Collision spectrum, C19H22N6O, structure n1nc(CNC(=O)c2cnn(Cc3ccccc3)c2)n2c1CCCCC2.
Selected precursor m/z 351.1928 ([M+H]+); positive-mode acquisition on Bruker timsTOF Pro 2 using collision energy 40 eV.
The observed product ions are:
```text
(91.055, 100) (C7H7+)
(138.103, 5) (C7H12N3+)
(150.103, 18) (C8H12N3+)
(185.071, 67) (C11H9N2O+)
(351.193, 5) (C19H23N6O+)
```
Ion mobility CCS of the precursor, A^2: 195.4
